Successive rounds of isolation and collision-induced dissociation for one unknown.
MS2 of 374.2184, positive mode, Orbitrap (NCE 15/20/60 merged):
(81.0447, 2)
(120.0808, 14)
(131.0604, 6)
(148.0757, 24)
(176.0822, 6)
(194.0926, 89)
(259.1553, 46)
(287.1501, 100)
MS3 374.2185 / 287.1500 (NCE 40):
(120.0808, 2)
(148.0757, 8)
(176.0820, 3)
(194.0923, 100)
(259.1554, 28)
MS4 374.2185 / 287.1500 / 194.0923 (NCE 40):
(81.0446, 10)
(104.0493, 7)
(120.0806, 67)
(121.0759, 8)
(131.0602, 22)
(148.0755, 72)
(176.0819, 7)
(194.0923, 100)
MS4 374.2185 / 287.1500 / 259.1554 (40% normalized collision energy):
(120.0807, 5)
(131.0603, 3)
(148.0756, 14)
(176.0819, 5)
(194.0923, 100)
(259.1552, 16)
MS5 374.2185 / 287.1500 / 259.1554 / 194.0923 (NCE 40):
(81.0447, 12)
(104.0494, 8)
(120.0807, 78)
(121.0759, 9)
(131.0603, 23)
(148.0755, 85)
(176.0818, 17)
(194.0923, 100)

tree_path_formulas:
C19H28N5O3+, minus C4H9NO gives C15H19N4O2+, minus CO gives C14H19N4O+
Adduct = [M+H]+
Formula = C19H27N5O3
Smiles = C(=O)(C1CCCCN1C(=O)c1ccc(N2CCCC2)nn1)N1CCOCC1
